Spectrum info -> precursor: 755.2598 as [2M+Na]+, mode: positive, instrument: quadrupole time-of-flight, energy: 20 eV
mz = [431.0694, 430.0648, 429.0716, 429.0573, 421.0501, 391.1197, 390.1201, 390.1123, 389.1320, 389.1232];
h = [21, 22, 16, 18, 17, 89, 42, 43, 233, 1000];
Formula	C16H22N4O4S
Precursor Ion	C32H44N8NaO8S2+
